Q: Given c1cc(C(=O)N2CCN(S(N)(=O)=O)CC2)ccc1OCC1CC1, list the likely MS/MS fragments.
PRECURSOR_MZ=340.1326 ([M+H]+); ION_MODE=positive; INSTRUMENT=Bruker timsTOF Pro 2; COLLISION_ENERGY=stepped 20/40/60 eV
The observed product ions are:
major (>30%)	121.029 [C7H5O2+] 175.076 [C11H11O2+]
moderate (5-30%)	93.034 [C6H5O+] 261.161 [C15H21N2O2+]
